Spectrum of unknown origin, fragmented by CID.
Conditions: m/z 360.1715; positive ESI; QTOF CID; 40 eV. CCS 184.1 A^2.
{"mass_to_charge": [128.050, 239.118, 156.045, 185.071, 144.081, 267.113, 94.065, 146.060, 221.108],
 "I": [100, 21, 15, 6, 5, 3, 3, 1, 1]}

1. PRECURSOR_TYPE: [M+H]+
2. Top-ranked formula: C22H21N3O2
3. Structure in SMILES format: c1ccc(NC(=O)C2CCN(C(=O)c3ccc4ccccc4n3)CC2)cc1
